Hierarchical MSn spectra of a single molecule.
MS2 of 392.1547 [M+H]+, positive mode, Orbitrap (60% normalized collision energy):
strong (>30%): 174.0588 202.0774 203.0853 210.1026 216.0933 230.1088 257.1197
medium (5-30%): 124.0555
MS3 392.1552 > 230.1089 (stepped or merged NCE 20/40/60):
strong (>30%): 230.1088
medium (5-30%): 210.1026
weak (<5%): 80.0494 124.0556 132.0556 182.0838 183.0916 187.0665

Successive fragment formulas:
C18H23FN5O2S+ -(C5H10N2O2S)-> C13H13FN3+
Molecular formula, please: C18H22FN5O2S. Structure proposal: O=S(=O)(N1CCCC1)N1CCN(c2ncnc(-c3ccccc3)c2F)CC1.
